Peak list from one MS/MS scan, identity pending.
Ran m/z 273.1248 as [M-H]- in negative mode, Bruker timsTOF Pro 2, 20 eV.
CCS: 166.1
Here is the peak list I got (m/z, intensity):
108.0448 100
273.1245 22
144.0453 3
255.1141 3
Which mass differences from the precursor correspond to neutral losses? H2O (water) to 255.1141. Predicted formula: C15H18N2O3. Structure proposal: CC1(CNC(=O)CC2Oc3ccccc3NC2=O)CC1.
